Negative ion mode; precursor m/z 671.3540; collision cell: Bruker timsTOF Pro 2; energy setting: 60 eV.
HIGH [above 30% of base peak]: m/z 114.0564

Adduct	[2M-H]-
Neutral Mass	336.1798
Formula	C16H24N4O4
Precursor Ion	C32H47N8O8-
Smiles	CC(NC(=O)N1CCC(C(=O)O)C1)c1nc(C2CCCCC2)no1
Name	1-{[1-(3-cyclohexyl-1,2,4-oxadiazol-5-yl)ethyl]carbamoyl}pyrrolidine-3-carboxylic acid
